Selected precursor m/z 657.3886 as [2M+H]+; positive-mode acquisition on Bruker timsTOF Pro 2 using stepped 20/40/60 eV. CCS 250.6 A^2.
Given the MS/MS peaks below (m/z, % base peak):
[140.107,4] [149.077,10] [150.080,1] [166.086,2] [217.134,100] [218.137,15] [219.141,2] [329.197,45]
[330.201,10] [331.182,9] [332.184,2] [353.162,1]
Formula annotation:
C18H24N4O2
Structural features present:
lactam, aniline nitrogen, benzene ring
Which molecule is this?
1-[3-({1-[3-(propan-2-yl)-1,2,4-oxadiazol-5-yl]ethyl}amino)phenyl]piperidin-2-one
Report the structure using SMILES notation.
CC(C)c1noc(C(C)Nc2cccc(N3CCCCC3=O)c2)n1
